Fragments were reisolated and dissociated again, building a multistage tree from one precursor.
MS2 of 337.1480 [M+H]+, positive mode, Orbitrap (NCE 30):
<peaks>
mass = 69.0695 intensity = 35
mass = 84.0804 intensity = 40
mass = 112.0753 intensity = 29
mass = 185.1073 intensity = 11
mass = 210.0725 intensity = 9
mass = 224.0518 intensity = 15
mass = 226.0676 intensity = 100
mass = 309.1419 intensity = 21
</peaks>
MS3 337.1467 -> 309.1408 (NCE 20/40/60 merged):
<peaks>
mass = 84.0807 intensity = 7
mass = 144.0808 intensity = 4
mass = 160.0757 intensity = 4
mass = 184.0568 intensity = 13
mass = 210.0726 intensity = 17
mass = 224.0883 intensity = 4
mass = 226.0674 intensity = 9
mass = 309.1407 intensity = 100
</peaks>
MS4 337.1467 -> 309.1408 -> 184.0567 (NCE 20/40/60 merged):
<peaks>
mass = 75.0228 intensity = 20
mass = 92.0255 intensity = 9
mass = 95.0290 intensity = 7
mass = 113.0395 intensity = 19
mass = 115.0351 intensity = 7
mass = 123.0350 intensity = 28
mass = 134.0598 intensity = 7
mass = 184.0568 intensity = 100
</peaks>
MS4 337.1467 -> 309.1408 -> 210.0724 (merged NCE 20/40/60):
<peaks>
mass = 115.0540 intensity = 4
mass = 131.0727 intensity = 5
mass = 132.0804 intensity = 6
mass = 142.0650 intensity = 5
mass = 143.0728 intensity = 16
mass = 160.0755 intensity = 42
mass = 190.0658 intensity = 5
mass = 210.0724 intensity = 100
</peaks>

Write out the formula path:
C16H19F2N4O2+ -(N2)-> C16H19F2N2O2+
FORMULA: C16H18F2N4O2
SMILES: O=C(c1nnn(-c2ccc(OC(F)F)cc2)c1C)N1CCCCC1
